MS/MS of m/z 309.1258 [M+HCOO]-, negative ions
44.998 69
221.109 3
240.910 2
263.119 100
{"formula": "C14H17FN2O2", "groups": "amide, benzene ring, piperidine, aryl fluoride", "smiles": "CC(=O)N1CCC(NC(=O)c2ccc(F)cc2)CC1", "instrument": "Orbitrap ID-X", "collision_energy": "15% (normalized)"}
